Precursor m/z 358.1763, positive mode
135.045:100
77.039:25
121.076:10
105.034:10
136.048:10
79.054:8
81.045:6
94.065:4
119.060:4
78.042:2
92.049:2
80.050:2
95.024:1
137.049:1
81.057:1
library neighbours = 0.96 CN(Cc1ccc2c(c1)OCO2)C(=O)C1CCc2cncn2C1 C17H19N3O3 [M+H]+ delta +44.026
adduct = [M+H]+
neutral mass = 357.1689
formula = C19H23N3O4
groups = amide, benzene ring, pyrazole
smiles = CC(C)n1nccc1C1OCCC1C(=O)NCc1ccc2c(c1)OCO2
instrument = Bruker timsTOF Pro 2
collision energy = 60 eV
ccs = 186.8
